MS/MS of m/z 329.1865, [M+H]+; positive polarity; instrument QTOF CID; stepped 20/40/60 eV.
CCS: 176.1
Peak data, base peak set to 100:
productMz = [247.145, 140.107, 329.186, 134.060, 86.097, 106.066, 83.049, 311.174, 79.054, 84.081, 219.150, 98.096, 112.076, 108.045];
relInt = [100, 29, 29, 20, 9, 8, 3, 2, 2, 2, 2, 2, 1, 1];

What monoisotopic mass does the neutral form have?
328.1787
Write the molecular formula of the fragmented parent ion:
C19H25N2O3+
Annotate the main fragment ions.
247.145 C14H19N2O2+; 140.107 C8H14NO+; 134.060 C8H8NO+
Fragment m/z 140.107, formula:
C8H14NO+
Determine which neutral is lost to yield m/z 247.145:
C5H6O
What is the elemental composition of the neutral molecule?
C19H24N2O3
Ring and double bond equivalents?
9
Which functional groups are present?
amide, benzene ring, piperidine
Annotation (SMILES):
O=C(C1CN(C(=O)C2CCC2)c2ccccc2O1)N1CCCCC1
